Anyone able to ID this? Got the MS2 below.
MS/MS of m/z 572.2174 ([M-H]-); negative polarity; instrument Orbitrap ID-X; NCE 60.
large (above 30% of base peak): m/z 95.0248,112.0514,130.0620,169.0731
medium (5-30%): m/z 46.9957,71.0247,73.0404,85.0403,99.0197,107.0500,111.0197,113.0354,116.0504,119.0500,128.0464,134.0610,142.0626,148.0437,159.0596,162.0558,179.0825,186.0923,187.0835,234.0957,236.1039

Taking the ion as [M-H]-, the neutral mass is 572.2174 + 1.0073 = 573.2247 Da.
Accurate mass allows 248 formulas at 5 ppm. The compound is C27H35N5O7S (-1.8 ppm, 13 rings plus double bonds).
Given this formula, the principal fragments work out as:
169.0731 C6H9N4O2-, loss of C21H25NO5S
130.0620 C4H8N3O2-, loss of C23H26N2O5S
112.0514 C4H6N3O-, loss of C23H28N2O6S
95.0248 C4H3N2O-, loss of C23H31N3O6S
73.0404 C2H5N2O-, loss of C25H29N3O6S
Result: MET-enkephalin | C27H35N5O7S | CSCCC(NC(=O)C(Cc1ccccc1)NC(=O)CNC(=O)CNC(=O)C(N)Cc1ccc(O)cc1)C(=O)O
Class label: Amino acids, peptides, and analogues
